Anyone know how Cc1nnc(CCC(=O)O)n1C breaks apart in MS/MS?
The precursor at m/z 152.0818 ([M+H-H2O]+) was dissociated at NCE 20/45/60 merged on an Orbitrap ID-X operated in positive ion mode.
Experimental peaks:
  Product m/z INTENSITY [%]           Ion
      42.0337             6
      55.0176            16        C3H3O+
      56.0492            38
      57.0446             3
      68.0492             8
      69.0444             5
      93.0570             4
      95.0489             3
      98.0710            10       C4H8N3+
     110.0710            29       C5H8N3+
     124.0868            14      C6H10N3+
     152.0818           100     C7H10N3O+
